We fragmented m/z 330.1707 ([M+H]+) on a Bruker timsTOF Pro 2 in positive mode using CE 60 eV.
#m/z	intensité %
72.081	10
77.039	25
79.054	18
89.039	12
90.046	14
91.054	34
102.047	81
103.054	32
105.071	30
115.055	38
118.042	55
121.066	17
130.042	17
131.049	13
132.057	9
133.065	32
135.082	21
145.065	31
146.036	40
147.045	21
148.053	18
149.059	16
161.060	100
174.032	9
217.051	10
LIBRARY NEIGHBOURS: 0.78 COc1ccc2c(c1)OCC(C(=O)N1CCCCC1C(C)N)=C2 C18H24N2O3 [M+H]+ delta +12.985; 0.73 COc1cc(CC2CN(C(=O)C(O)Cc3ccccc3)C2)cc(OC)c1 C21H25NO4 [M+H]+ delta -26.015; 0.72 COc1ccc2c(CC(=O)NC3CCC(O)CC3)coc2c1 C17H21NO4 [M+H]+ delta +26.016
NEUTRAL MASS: 329.1627
FORMULA: C19H23NO4
FRAGMENTS: 161.060 C10H9O2+, 146.036 C9H6O2+, 145.065 C10H9O+, 133.065 C9H9O+, 118.042 C8H6O+, 115.055 C9H7+, 103.054 C8H7+, 102.047 C8H6+
SMILES: CCCN(CC1CC1)C(=O)Cc1cc(=O)oc2cc(OC)ccc12
NAME: N-(cyclopropylmethyl)-2-(7-methoxy-2-oxo-2H-chromen-4-yl)-N-propylacetamide
